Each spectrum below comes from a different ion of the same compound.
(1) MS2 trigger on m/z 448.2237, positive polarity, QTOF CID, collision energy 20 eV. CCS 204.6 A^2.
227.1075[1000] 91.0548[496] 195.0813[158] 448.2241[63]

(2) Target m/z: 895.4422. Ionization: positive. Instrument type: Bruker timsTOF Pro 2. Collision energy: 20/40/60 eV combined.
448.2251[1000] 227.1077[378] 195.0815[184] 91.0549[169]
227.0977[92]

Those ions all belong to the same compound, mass 447.2164 from 448.2237 as [M+H]+, 447.2175 from 895.4422 as [2M+H]+.
Predicted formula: C26H29N3O4
Note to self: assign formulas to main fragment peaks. from the [2M+H]+ precursor, 448.2251 C26H30N3O4+; 227.1077 C15H15O2+; 195.0815 C14H11O+; 91.0549 C7H7+
Elucidated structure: COc1cc(CN(C)C(=O)c2cc(N3CCOCC3)ccn2)ccc1OCc1ccccc1
Annotated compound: N-{[4-(benzyloxy)-3-methoxyphenyl]methyl}-N-methyl-4-(morpholin-4-yl)pyridine-2-carboxamide
